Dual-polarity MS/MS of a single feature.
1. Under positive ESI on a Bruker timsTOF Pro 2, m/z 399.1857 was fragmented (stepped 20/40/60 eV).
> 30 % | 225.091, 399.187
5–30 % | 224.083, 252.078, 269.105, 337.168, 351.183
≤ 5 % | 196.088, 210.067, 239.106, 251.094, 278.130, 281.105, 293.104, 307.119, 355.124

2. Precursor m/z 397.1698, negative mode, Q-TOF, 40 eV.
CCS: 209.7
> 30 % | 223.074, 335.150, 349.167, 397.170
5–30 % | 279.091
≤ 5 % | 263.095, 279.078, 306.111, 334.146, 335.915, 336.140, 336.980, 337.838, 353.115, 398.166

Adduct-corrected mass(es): 398.1784 from 399.1857 as [M+H]+; 398.1771 from 397.1698 as [M-H]-.
Formula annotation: C21H26N4O2S
What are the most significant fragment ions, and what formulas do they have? from the [M-H]- precursor, 349.167 C20H21N4O2-, 335.150 C19H19N4O2-
Structure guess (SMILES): CCC(CC)(CNC(=O)c1cccc(-c2c[nH]c3nc(=O)n(C)c-3c2)c1)SC
